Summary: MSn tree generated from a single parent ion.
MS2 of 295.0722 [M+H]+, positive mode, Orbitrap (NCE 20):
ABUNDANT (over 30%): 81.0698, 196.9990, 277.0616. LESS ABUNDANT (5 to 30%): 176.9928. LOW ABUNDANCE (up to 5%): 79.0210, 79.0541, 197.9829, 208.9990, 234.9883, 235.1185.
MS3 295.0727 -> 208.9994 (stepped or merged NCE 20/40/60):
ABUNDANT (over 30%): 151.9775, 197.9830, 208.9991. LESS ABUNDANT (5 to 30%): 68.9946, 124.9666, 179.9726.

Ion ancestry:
C11H14F3N2O2S+ -(C5H10O)-> C6H4F3N2OS+
FORMULA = C11H13F3N2O2S
SMILES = O=C(NCC1(O)CCCC1)c1ncsc1C(F)(F)F
NAME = N-[(1-hydroxycyclopentyl)methyl]-5-(trifluoromethyl)-1,3-thiazole-4-carboxamide
